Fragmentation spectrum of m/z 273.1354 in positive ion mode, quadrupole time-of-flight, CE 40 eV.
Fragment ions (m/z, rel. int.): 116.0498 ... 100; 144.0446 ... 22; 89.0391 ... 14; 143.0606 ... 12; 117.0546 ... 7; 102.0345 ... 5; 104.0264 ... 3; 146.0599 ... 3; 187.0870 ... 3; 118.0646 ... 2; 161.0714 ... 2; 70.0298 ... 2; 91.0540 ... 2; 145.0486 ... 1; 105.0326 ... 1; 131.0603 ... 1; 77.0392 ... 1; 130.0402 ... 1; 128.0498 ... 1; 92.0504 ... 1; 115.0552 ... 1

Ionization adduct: [M+H]+. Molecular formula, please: C14H16N4O2. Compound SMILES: CC1COCCN1C(=O)c1ccccc1-n1ccnn1.
